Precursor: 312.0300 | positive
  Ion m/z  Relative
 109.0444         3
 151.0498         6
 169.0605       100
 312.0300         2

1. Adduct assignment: [M+H]+
2. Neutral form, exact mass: 311.0228
3. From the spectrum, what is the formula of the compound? C13H11Cl2N3O2
4. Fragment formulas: 151.0498 C7H7N2O2+
5. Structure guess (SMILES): O=C(Nc1ccc(Cl)cc1Cl)c1cc2n(n1)CCCO2
6. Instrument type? Orbitrap ID-X
7. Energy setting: NCE 20%
